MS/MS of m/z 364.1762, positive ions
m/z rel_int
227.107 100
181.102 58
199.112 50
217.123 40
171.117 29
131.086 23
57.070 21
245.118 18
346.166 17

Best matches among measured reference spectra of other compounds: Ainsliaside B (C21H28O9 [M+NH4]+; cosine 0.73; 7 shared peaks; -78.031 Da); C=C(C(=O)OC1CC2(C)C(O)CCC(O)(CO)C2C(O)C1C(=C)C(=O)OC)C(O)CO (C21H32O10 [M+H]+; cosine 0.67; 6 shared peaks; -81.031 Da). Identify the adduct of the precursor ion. [M+NH4]+. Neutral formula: C19H22O6. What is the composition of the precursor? C19H26NO6+. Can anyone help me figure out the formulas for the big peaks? 245.118 C15H17O3+, 227.107 C15H15O2+, 217.123 C14H17O2+, 199.112 C14H15O+, 181.102 C14H13+, 171.117 C13H15+, 131.086 C10H11+, 57.070 C4H9+. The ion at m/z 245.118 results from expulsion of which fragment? C4H9NO3. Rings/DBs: 9. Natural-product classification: Terpenoids; Sesquiterpenoids; Guaiane sesquiterpenoids. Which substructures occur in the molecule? ester, lactone, alcohol. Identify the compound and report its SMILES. C=C(CO)C(=O)OC1CC(=C)C2CC(O)C(=C)C2C2OC(=O)C(=C)C12. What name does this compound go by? Cynaropicrin. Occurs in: Centaurea solstitialis, Psephellus bellus, Saussurea salicifolia and 51 more. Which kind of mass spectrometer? Orbitrap ID-X. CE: NCE 20%.
